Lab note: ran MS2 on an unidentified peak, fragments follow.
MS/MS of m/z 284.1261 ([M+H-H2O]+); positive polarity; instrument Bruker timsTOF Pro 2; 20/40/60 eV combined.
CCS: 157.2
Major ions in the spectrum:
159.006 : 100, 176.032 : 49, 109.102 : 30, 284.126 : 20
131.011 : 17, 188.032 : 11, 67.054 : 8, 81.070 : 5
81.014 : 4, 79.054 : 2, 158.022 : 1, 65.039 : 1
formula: C15H18F3NO2
smiles: C1CCCC(C)(CNC(=O)c2c(F)cc(F)cc2F)C1O
name: 2,4,6-trifluoro-N-[(2-hydroxy-1-methylcyclohexyl)methyl]benzamide
